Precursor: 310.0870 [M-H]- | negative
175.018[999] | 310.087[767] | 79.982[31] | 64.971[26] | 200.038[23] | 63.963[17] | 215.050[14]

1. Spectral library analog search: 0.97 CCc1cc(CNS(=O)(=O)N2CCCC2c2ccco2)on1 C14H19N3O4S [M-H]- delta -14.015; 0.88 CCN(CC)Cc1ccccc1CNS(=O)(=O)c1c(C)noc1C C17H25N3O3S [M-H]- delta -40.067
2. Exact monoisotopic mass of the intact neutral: 311.0940
3. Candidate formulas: C13H14F5NO2 (-0.6 ppm), C13H17N3O4S (+1.0 ppm), C16H14ClN5 (+1.6 ppm); 50 CHNOPSFCl formulas within 10 ppm
4. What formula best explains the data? C13H17N3O4S
5. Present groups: sulfonamide, pyrrolidine, furan
6. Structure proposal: Cc1cc(CNS(=O)(=O)N2CCCC2c2ccco2)on1
7. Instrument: Bruker timsTOF Pro 2
8. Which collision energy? 20/40/60 eV combined
9. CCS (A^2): 170.9
